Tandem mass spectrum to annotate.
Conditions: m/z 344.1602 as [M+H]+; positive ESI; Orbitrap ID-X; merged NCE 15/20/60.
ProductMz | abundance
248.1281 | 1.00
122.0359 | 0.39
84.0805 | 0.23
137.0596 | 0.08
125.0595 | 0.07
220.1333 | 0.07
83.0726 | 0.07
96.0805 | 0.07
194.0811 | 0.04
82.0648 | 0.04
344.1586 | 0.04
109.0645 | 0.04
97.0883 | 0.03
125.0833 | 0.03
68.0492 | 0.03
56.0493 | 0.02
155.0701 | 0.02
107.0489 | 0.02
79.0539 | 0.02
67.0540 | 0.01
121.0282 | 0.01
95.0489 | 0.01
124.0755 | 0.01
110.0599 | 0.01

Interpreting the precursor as [M+H]+ gives M = 344.1602 - 1.0073, i.e. 343.1529 Da.
Mass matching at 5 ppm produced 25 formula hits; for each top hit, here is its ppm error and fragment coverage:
C18H21N3O4 -0.8 ppm, 100%
C13H22ClN7O2 +1.7 ppm, 99%
C12H22N7O3P +2.2 ppm, 100%
C11H18FN9O3 +3.7 ppm, 100%
C15H22FN3O5 -4.2 ppm, 100%
Candidate C18H21N3O4 preferred (-0.8 ppm, RDBE 10); candidates such as C12H22N7O3P achieve the same coverage only with more heteroatom kinds.
Fragment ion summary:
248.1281 C14H18NO3+, loss of C4H4N2O
220.1333 C13H18NO2+, loss of C5H4N2O2
137.0596 C8H9O2+, loss of C10H13N3O2
125.0595 C7H9O2+, loss of C11H13N3O2
96.0805 C6H10N+, loss of C12H12N2O4
84.0805 C5H10N+, loss of C13H12N2O4; tetrahydropyridinium (piperidine type)
83.0726 C5H9N+, loss of C13H13N2O4
Cleavage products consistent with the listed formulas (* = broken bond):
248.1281 *C1CCCN(C(=O)COc2ccccc2OC)C1
220.1333 *c1ccccc1OCC(=O)N1CCCC(*)C1
137.0596 *COc1ccccc1OC
125.0595 *Oc1ccccc1OC
The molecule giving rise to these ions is C1CC(Oc2ncccn2)CN(C(=O)COc2ccccc2OC)C1 (C18H21N3O4).
Stereo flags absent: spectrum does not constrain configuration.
